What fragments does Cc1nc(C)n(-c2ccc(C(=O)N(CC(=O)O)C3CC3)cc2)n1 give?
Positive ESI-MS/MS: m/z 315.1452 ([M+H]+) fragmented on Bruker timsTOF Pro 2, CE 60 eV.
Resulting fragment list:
peak_list = [(241.1095, 7), (218.0934, 5), (173.0954, 100), (172.0878, 26), (145.0769, 10), (131.0614, 20), (104.0510, 8), (98.0720, 7), (92.0504, 5)]
